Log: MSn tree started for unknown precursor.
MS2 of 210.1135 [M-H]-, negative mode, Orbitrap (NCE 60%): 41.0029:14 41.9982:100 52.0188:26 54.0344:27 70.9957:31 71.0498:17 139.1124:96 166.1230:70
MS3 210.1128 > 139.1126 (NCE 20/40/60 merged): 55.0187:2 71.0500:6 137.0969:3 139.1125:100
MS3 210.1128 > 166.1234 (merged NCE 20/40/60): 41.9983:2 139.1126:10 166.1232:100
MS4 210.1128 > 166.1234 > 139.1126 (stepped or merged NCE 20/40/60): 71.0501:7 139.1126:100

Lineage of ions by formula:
C11H16NO3- -(C2HNO2)-> C9H15O-
C11H16NO3- -(CO2)-> C10H16NO- -(CHN)-> C9H15O-
1. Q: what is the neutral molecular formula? C11H17NO3
2. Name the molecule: 1-cyclohexanecarbonylazetidine-3-carboxylic acid
3. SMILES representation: O=C(O)C1CN(C(=O)C2CCCCC2)C1
